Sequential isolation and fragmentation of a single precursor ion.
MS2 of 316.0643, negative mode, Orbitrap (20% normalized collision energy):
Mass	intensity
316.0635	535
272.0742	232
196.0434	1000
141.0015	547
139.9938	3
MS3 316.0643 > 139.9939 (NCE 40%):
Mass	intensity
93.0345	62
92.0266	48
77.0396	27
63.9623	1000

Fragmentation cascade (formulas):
C16H14NO4S- -(C10H10NO2)-> C6H4O2S-
1. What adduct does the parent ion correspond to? [M-H]-
2. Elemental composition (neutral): C16H15NO4S
3. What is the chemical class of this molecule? Organoheterocyclic compounds / Tetrahydroisoquinolines
4. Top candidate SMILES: O=C(O)c1cccc(S(=O)(=O)N2CCc3ccccc3C2)c1
